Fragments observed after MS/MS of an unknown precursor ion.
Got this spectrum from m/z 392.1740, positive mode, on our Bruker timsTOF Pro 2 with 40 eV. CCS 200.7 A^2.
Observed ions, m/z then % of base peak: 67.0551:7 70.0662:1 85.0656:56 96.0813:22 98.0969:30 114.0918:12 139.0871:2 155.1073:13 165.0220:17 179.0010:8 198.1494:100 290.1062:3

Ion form [M+H]+; neutral M computed as 392.1740 - 1.0073 = 391.1667.
101 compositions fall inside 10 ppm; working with C20H26ClN3O3 (+1.2 ppm; RDBE 9).
What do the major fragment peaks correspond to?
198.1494 C11H20NO2+, loss of C9H7ClN2O
179.0010 C8H4ClN2O+, loss of C12H23NO2
165.0220 C8H6ClN2+, loss of C12H21NO3
155.1073 C9H15O2+, loss of C11H12ClN3O
114.0918 C6H12NO+, loss of C14H15ClN2O2
98.0969 C6H12N+, loss of C14H15ClN2O3
96.0813 C6H10N+, loss of C14H17ClN2O3
85.0656 C5H9O+, loss of C15H18ClN3O2
67.0551 C5H7+, loss of C15H20ClN3O3
Structural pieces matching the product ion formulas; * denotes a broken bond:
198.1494 *CN1CCC(OCC2CCCO2)CC1
179.0010 *c1nc(-c2ccc(Cl)cc2)no1
98.0969 *CN1CCC(*)CC1
96.0813 *CN1CCC(*)CC1
Structure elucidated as Clc1ccc(-c2noc(CCN3CCC(OCC4CCCO4)CC3)n2)cc1; its formula is C20H26ClN3O3.
